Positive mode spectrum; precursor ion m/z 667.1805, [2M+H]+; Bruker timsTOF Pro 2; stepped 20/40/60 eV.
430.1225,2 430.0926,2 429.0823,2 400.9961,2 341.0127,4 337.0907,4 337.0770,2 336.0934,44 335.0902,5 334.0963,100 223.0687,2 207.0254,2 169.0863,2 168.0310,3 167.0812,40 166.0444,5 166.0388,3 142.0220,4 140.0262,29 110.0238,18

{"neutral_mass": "333.0880", "formula": "C16H16ClN3O3", "smiles": "Cc1ocnc1C(=O)N(C)C1CCN(c2ccccc2Cl)C1=O"}
